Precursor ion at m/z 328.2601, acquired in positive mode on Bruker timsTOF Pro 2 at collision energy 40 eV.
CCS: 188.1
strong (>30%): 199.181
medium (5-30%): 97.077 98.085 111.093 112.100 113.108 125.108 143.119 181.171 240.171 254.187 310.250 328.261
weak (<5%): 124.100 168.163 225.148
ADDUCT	[M+H]+
FORMULA	C17H33N3O3
SMILES	CC(C)(C)C(O)CN1CCN(CC(=O)NC2CCOCC2)CC1
NAME	2-[4-(2-hydroxy-3,3-dimethylbutyl)piperazin-1-yl]-N-(oxan-4-yl)acetamide
